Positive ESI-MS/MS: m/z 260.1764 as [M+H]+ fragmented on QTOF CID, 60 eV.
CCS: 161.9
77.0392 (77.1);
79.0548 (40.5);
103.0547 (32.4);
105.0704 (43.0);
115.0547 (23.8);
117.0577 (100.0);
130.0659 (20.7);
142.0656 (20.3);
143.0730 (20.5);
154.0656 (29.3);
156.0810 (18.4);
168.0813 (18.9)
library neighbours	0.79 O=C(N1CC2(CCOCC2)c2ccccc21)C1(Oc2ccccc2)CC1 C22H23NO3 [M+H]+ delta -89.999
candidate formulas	C15H21N3O (+2.6 ppm), C14H26ClNO (-4.5 ppm), C10H21F4N3 (+7.6 ppm); 6 CHNOPSFCl formulas within 10 ppm
formula	C15H21N3O
groups	alcohol, benzene ring
smiles	CCC(C)(O)Cc1cn(-c2c(C)cccc2C)nn1
name	1-[1-(2,6-dimethylphenyl)-1H-1,2,3-triazol-4-yl]-2-methylbutan-2-ol
